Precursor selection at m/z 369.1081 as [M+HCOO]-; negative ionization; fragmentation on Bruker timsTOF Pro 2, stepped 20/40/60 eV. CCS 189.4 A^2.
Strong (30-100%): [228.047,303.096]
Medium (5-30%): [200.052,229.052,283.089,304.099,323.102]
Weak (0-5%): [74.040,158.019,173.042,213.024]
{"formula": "C13H16F4N2O3", "rdbe": "5", "groups": "methoxy; urea; benzene ring", "smiles": "COc1cc(CNC(=O)N(C)CC(F)F)ccc1OC(F)F"}
